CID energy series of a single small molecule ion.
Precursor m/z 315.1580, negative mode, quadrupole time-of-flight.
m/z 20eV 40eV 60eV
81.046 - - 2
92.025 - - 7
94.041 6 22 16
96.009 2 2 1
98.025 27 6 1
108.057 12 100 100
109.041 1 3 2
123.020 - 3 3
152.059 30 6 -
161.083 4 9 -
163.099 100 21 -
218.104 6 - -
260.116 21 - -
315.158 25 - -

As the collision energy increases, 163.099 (C8H11N4-) gives way to 108.057 (C5H6N3-) as the dominant ion.
Q: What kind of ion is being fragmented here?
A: [M-H]-
Q: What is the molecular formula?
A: C15H20N6O2
Q: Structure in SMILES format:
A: CCc1noc(C)c1NC(=O)N1CCN(c2ncccn2)CC1
